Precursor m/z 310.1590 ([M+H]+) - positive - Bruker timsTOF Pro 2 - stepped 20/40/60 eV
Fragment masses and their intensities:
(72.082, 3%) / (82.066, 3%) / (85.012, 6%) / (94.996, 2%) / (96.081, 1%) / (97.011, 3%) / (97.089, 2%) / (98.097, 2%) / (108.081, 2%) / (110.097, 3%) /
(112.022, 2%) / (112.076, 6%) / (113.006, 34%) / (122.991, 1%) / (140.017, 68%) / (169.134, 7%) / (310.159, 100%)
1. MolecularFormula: C15H23N3O2S
2. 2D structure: CCN1CCC2OCCN(Cc3cc(C(N)=O)cs3)C2C1
